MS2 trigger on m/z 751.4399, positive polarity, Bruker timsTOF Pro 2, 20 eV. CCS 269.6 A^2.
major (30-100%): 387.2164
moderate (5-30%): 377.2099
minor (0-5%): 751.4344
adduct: [2M+Na]+
formula: C22H28N4O
fragments: 387.2164 C22H28N4NaO+
